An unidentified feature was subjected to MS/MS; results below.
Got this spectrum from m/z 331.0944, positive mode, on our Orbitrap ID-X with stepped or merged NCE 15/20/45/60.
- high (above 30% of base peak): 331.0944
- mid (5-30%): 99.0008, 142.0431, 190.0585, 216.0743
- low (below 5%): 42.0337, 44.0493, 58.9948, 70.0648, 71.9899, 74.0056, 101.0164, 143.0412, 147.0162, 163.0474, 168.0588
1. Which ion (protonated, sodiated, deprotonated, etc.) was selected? [M+H]+
2. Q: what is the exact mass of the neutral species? 330.0875
3. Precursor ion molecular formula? C12H14F3N6S+
4. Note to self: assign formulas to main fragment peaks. 216.0743 C9H9F3N3+; 190.0585 C7H7F3N3+; 147.0162 C5H2F3N2+; 142.0431 C5H8N3S+; 99.0008 C3H3N2S+
5. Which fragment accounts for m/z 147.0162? C5H2F3N2+
6. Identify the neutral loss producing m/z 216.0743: C3H5N3S
7. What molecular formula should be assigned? C12H13F3N6S
8. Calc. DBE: 8
9. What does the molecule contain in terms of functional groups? aniline nitrogen; piperazine; pyrimidine; trifluoromethyl
10. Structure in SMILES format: C1CN(c2nnc(C)s2)CCN1c1cc(C(F)(F)F)ncn1
